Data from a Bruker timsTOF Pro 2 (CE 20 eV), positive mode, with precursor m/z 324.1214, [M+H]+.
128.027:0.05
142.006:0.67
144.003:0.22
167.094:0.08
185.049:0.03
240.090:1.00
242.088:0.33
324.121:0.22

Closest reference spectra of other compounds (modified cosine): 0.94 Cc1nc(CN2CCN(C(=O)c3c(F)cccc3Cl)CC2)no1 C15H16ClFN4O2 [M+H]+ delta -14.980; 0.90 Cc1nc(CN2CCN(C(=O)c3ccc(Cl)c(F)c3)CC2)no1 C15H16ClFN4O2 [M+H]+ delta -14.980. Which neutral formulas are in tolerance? C14H18ClN5O2 (-2.4 ppm), C19H17NO4 (-5.1 ppm), C13H23FNO3PS (+6.5 ppm), C11H21ClF3NO4 (+9.3 ppm); 53 CHNOPSFCl formulas within 10 ppm. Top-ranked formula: C14H18ClN5O2. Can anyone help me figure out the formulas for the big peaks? 240.090 C11H15ClN3O+, 142.006 C6H5ClNO+. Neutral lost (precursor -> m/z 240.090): C3H4N2O. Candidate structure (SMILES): Cc1nc(CN2CCN(C(=O)c3cc(Cl)cn3C)CC2)no1. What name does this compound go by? 1-(4-chloro-1-methyl-1H-pyrrole-2-carbonyl)-4-[(5-methyl-1,2,4-oxadiazol-3-yl)methyl]piperazine.
